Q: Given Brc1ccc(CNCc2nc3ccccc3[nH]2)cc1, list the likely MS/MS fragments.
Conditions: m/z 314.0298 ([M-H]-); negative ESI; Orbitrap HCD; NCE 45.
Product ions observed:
**intense [30-100%]** 131.0606 [C8H7N2-]
**moderate [5-30%]** 117.0451 [C7H5N2-], 130.0528 [C8H6N2-]
**faint [0-5%]** 78.9182 [Br-]
